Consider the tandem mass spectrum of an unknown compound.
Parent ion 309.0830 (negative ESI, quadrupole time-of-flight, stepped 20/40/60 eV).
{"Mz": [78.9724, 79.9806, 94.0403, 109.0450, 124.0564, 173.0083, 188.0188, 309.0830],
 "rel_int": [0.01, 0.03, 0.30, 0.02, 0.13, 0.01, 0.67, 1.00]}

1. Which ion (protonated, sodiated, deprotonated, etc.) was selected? [M-H]-
2. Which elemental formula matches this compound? C13H15FN4O2S
3. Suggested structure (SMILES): Cc1cc(S(=O)(=O)NCCNc2ncccn2)ccc1F
